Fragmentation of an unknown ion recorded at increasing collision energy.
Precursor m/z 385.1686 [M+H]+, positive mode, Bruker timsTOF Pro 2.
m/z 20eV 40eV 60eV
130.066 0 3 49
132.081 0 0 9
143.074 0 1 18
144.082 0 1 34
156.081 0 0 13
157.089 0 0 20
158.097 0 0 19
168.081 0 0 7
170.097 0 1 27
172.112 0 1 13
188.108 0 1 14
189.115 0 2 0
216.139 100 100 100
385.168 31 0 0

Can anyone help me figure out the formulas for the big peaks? 216.139 C14H18NO+, 188.108 C12H14NO+, 172.112 C12H14N+, 170.097 C12H12N+, 158.097 C11H12N+, 157.089 C11H11N+, 156.081 C11H10N+, 144.082 C10H10N+
From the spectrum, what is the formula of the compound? C22H25ClN2O2
Assigned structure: C1COCCC12CN(C(C)C(=O)NCc1ccc(Cl)cc1)c1ccccc12
